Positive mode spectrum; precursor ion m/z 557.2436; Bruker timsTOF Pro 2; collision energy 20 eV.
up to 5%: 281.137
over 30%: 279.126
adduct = [2M+H]+
formula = C13H15FN4O2
precursor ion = C26H31F2N8O4+
